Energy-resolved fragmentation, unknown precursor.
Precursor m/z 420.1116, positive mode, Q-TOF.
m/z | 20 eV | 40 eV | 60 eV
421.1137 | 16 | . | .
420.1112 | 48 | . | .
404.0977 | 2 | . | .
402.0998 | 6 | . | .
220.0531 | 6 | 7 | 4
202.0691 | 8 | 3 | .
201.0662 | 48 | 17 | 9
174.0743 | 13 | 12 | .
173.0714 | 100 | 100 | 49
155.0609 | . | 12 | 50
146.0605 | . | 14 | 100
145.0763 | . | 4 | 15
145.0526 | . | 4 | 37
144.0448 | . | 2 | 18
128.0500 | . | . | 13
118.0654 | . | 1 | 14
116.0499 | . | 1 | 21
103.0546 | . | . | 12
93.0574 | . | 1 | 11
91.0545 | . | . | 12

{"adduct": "[M+H]+", "fragments": "201.0662 C11H9N2O2+, 173.0714 C10H9N2O+, 155.0609 C10H7N2+, 145.0763 C9H9N2+, 144.0448 C9H6NO+, 118.0654 C8H8N+, 116.0499 C8H6N+, 93.0574 C6H7N+", "formula": "C23H18ClN3O3", "smiles": "Cn1nc(CC(=O)Nc2ccc(Oc3ccccc3Cl)cc2)c2ccccc2c1=O"}
